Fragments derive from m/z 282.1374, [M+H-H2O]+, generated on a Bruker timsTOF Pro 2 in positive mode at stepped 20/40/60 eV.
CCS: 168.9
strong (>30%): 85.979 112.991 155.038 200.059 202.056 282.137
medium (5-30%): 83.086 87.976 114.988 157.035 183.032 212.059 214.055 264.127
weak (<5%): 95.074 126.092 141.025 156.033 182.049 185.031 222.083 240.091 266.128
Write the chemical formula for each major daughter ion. 212.059 C9H11ClN3O+; 200.059 C8H11ClN3O+; 155.038 C7H8ClN2+; 112.991 C4H2ClN2+; 83.086 C6H11+. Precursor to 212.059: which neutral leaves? C5H10. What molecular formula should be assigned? C14H22ClN3O2. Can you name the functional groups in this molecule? amide; alcohol; pyrimidine; aryl chloride. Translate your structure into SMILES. CC(C)CC(O)CNC(=O)c1nc(C(C)C)ncc1Cl.
